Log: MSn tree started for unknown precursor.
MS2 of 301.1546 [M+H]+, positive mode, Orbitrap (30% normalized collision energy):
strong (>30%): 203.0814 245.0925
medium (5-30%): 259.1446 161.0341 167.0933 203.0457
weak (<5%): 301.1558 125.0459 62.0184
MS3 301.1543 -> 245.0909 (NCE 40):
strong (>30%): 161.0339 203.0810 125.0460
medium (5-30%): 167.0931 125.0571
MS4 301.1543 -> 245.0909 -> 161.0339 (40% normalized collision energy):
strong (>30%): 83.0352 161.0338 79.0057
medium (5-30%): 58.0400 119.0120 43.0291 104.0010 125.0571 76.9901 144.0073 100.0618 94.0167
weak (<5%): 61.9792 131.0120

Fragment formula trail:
C12H22ClN6O+ -(C4H8)-> C8H14ClN6O+
{"formula": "C12H21ClN6O", "smiles": "CCCCN(NC(C)=O)c1nc(Cl)nc(NC(C)C)n1", "name": "Acetic acid N'-butyl-N'-(4-chloro-6-isopropylamino-[1,3,5]triazin-2-yl)-hydrazide"}
